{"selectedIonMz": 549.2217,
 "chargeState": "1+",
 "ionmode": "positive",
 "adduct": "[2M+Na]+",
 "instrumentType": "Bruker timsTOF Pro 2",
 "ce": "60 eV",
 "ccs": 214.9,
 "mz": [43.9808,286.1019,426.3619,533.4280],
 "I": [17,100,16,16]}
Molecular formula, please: C14H17NO4
